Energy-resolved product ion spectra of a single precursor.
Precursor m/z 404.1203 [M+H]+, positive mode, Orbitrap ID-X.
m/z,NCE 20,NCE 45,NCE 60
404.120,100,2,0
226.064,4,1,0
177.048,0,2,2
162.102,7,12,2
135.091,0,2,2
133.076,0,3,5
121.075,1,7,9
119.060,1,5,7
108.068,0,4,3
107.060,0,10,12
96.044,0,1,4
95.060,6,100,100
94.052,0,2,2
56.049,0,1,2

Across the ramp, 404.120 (C18H22N5O2S2+) is the base peak at the low end and 95.060 (C5H7N2+) at the high end.
FRAGMENTS	162.102 C9H12N3+; 107.060 C6H7N2+; 95.060 C5H7N2+
FORMULA	C18H21N5O2S2
SMILES	CCn1nccc1-c1csc(S(=O)(=O)N2CCN(c3ccccn3)CC2)c1
NAME	1-{[4-(1-ETHYL-1H-PYRAZOL-5-YL)THIOPHEN-2-YL]SULFONYL}-4-(PYRIDIN-2-YL)PIPERAZINE
